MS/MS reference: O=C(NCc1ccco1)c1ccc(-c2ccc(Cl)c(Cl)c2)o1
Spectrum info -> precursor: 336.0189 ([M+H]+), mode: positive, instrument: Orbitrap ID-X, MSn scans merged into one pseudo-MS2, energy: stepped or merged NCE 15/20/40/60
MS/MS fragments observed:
53.0385 5
81.0333 29
113.0385 34
122.9995 3
146.9995 2
148.0073 28
182.9763 100
238.9661 70
267.9926 16
